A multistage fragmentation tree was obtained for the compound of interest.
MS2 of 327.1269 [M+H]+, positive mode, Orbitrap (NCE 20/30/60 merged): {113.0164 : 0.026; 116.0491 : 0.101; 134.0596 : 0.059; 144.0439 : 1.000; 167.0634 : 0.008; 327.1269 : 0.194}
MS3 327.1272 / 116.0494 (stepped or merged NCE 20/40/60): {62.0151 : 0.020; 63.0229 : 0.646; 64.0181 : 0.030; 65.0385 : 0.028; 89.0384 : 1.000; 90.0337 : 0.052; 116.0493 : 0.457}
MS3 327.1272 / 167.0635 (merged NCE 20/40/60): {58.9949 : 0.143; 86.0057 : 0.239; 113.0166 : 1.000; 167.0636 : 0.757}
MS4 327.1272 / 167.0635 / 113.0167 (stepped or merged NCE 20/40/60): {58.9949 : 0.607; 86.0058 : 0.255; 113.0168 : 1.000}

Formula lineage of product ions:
C17H19N4OS+, minus C9H13N3OS gives C8H6N+
C17H19N4OS+, minus C9H8N2O gives C8H11N2S+, minus C4H6 gives C4H5N2S+
FORMULA	C17H18N4OS
SMILES	O=C(NC1CCN(c2nccs2)CC1)c1ccc2cc[nH]c2c1
